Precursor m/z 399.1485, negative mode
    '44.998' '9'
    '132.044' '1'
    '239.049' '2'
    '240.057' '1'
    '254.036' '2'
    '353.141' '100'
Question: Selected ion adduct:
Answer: [M+HCOO]-
Question: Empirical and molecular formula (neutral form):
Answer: C21H23ClN2O
Question: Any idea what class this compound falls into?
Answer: Indoles
Question: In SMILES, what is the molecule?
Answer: CC(C)CC(=O)NCC(c1ccccc1Cl)c1c[nH]c2ccccc12
Question: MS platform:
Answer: Orbitrap ID-X
Question: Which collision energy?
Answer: NCE 20
